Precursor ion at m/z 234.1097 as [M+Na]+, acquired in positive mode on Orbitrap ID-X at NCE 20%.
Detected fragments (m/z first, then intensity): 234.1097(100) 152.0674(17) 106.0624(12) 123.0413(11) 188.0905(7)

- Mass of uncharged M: 211.1208
- Molecular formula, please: C11H17NO3
- Label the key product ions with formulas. 152.0674 C6H11NNaO2+; 123.0413 C5H8NaO2+; 106.0624 C5H9NNa+
- Give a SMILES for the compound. CC1CC1C(=O)N1CCCCC1C(=O)O
